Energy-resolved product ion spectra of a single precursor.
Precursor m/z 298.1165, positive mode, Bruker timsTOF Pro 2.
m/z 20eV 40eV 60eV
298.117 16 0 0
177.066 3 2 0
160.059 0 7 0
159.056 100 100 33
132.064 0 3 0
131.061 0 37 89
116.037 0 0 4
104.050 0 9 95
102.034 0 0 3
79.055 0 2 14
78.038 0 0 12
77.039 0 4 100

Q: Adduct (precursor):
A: [M+H]+
Q: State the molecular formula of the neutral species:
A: C14H14F3N3O
Q: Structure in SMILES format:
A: n1c(C(=O)N(CC(F)(F)F)C2CC2)cn2ccc(C)cc12
